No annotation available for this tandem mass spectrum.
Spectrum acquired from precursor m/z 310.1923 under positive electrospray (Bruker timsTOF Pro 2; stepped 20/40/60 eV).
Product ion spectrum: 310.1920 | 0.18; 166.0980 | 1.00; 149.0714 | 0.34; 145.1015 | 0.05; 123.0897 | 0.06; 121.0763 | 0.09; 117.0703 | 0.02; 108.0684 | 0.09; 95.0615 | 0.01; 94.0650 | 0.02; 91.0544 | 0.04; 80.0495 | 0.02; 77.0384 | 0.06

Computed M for [M+H]+: 310.1923 - 1.0073 = 309.1850
Formula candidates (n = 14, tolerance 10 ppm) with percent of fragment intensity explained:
C16H24FN3O2 -0.7 ppm, 96%
C19H23N3O +2.9 ppm, 96%
C16H27N3OS -8.0 ppm, 96%
Coverage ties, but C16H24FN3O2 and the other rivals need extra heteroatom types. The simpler C19H23N3O is right (+2.9 ppm; RDBE 10).
Key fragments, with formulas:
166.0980 C8H12N3O+, loss of C11H12
149.0714 C8H9N2O+, loss of C11H15N
145.1015 C11H13+, loss of C8H11N3O
121.0763 C7H9N2+, loss of C12H15NO
108.0684 C6H8N2+, loss of C13H16NO
91.0544 C7H7+, loss of C12H17N3O; benzyl/tropylium
77.0384 C6H5+, loss of C13H19N3O; phenyl
The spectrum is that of 3-ethyl-6-methyl-N-(1-methyl-1,2,3,4-tetrahydronaphthalen-1-yl)pyridazine-4-carboxamide, C19H23N3O, SMILES CCc1nnc(C)cc1C(=O)NC1(C)CCCc2ccccc21.
